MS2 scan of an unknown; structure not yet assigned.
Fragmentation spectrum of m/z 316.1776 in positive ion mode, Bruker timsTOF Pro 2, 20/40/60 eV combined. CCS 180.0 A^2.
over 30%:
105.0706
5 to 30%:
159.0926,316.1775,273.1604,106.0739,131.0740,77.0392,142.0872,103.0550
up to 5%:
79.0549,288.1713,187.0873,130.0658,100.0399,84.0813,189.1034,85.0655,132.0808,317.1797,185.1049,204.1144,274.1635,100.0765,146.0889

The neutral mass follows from [M+H]+ as 316.1776 - 1.0073 = 315.1703 Da.
Mass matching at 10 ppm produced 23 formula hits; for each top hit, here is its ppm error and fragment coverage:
C13H22FN5O3 -1.1 ppm, 86%
C16H21N5O2 +2.5 ppm, 98%
C14H26N3O3P -2.7 ppm, 84%
C11H22ClN9 +5.2 ppm, 80%
C11H19F2N9 -9.0 ppm, 80%
Selected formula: C16H21N5O2 (error +2.5 ppm, RDBE 9).
Can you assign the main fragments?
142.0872 C7H12NO2+, loss of C9H10N4
105.0706 C8H9+, loss of C8H13N5O2
103.0550 C8H7+, loss of C8H15N5O2
79.0549 C6H7+, loss of C10H15N5O2
77.0392 C6H5+, loss of C10H17N5O2; phenyl
The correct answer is 2-{5-[(2-methylphenyl)methyl]-2H-1,2,3,4-tetrazol-2-yl}-N-[(oxolan-2-yl)methyl]acetamide, C16H21N5O2, SMILES Cc1ccccc1Cc1nnn(CC(=O)NCC2CCCO2)n1.
